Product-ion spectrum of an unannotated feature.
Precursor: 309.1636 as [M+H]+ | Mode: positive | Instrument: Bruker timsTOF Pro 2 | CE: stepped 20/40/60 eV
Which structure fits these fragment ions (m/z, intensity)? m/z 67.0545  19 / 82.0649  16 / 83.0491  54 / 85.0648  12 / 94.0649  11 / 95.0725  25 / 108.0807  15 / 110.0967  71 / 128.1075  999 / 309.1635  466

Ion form [M+H]+; neutral M computed as 309.1636 - 1.0073 = 308.1563.
Mass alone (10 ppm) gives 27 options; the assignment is C16H24N2O2S, error +1.5 ppm, RDBE 6.
Annotated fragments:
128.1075 C7H14NO+, loss of C9H11NOS
110.0967 C7H12N+, loss of C9H13NO2S
83.0491 C5H7O+, loss of C11H18N2OS
ID: O=C(CCN1CCC(CO)CC1)N1CCc2sccc2C1  FORMULA: C16H24N2O2S
